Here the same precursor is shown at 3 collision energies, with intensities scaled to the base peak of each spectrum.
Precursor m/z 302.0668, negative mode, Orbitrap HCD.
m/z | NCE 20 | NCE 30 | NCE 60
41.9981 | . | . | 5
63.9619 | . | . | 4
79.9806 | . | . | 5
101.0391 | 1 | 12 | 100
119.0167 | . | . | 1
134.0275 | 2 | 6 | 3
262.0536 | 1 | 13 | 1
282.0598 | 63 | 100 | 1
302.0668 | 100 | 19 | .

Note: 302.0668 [C13H14F2NO3S-] is the top peak at low CE, replaced by 101.0391 [C8H5-] once the energy is high.
Adduct: [M-H]-
Fragments: 282.0598 C13H13FNO3S-, 262.0536 C13H12NO3S-, 101.0391 C8H5-
Formula: C13H15F2NO3S
Smiles: CC1(S(=O)(=O)NC(=O)C(F)(F)Cc2ccccc2)CC1
